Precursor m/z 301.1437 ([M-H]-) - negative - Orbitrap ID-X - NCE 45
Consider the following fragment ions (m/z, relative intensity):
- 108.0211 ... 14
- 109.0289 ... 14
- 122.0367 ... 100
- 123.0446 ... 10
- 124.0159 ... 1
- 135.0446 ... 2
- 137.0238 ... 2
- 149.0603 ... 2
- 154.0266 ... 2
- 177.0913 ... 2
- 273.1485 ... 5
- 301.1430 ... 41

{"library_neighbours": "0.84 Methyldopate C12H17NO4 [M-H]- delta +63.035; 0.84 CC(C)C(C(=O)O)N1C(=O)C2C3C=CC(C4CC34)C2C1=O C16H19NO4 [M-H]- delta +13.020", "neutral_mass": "302.1518", "formula": "C18H22O4", "class": "Dibenzylbutane lignans", "np_class": "Shikimates and Phenylpropanoids > Lignans > Dibenzylbutane lignans", "name": "Masoprocol", "smiles": "CC(Cc1ccc(O)c(O)c1)C(C)Cc1ccc(O)c(O)c1", "main_genus": "Larrea"}
